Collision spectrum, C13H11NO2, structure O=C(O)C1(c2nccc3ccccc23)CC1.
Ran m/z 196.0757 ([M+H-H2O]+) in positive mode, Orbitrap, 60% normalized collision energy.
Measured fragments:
168.081:3%
167.073:83%
166.065:21%
141.070:4%
140.062:4%
128.049:5%
115.054:4%
86.003:100%
